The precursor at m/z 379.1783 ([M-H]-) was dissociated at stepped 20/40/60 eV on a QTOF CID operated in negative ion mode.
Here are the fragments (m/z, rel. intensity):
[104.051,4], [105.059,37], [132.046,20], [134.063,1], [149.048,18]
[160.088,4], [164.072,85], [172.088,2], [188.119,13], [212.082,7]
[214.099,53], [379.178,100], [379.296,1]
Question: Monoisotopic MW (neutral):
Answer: 380.1848
Question: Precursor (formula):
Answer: C21H23N4O3-
Question: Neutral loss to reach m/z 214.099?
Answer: C9H11NO2
Question: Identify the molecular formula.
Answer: C21H24N4O3
Question: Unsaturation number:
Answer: 12
Question: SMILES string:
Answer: COC(=O)c1cccc(NC(=O)CCc2c(C)nc3cc(C)nn3c2C)c1C
